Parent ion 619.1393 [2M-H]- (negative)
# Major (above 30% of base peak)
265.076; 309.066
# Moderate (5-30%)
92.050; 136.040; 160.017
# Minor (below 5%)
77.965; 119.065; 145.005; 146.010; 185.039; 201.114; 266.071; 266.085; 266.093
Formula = C12H14N4O4S
Smiles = Cn1cnc(S(=O)(=O)NCCc2cccc(C(=O)O)n2)c1
Instrument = Bruker timsTOF Pro 2
Collision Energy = stepped 20/40/60 eV
Ccs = 241.8
